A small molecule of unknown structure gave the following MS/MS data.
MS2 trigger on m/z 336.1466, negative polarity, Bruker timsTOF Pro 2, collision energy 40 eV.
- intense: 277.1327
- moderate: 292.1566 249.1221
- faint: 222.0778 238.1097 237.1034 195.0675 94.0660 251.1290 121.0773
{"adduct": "[M-H]-", "precursor_ion": "C18H18N5O2-", "fragments": "292.1566 C17H18N5-", "neutral_losses": "CO2 (carbon dioxide) to 292.1566", "formula": "C18H19N5O2", "rdbe": "12", "groups": "carboxylic acid; pyridine; pyrazole", "smiles": "Cc1nn(C)c2nc(C=Cc3ccnn3CC3CC3)cc(C(=O)O)c12"}
